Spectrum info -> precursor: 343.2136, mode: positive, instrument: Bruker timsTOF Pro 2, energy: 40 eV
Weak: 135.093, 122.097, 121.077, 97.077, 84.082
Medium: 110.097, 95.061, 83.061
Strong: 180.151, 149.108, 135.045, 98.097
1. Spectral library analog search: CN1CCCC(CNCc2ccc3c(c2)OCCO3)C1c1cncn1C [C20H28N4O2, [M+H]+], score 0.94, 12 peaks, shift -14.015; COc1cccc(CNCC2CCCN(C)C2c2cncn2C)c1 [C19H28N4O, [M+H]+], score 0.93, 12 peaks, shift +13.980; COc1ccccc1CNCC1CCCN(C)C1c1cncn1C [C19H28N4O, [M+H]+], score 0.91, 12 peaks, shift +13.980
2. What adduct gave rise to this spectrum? [M+H]+
3. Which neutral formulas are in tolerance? C19H26N4O2 (+2.2 ppm), C17H31N2O3P (-2.6 ppm), C11H30N6O4S (+4.1 ppm), C16H30N4O2S (-7.7 ppm), C24H26N2 (-9.6 ppm); 33 CHNOPSFCl formulas within 10 ppm
4. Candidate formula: C19H26N4O2
5. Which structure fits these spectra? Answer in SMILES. CN1CCCC(CNCc2cccc3c2OCO3)C1c1cncn1C
6. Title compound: [(1,3-dioxaindan-4-yl)methyl]({[(2R,3S)-1-methyl-2-(1-methyl-1H-imidazol-5-yl)piperidin-3-yl]methyl})amine
